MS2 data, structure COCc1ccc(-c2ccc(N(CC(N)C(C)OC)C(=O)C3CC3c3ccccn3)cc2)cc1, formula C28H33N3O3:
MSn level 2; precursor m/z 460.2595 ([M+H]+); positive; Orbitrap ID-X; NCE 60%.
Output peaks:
high, over 30%: 118.065 [C8H8N+] / 146.060 [C9H8NO+]
mid, 5 to 30%: 226.123 [C15H16NO+] / 145.076 [C9H9N2+] / 59.049 [C3H7O+] / 85.064 [C5H9O+] / 117.057 [C8H7N+] / 73.064 [C4H9O+] / 91.054 [C7H7+] / 55.054 [C4H7+] / 195.104 [C14H13N+]
low, up to 5%: 45.033 [C2H5O+]
